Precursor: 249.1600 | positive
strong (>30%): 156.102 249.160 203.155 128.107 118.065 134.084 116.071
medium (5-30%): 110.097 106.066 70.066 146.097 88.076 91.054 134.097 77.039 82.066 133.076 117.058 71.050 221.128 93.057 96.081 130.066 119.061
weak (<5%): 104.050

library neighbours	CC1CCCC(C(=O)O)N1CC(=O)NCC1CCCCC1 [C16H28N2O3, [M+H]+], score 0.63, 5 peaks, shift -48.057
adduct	[M+H]+
neutral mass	248.1525
candidate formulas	C14H20N2O2 (+1.0 ppm), C7H20N8S (-1.8 ppm), C9H21ClN6 (+4.4 ppm), C13H25ClO2 (-6.4 ppm); 7 CHNOPSFCl formulas within 10 ppm
formula	C14H20N2O2
neutral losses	CH2O2 (formic acid (or H2O + CO)) to 203.155
groups	carboxylic acid; tertiary amine; aniline nitrogen; benzene ring; pyrrolidine
smiles	C(=O)(O)C(CC)N1CCC(Nc2ccccc2)C1
instrument	Bruker timsTOF Pro 2
collision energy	stepped 20/40/60 eV
ccs	157.5
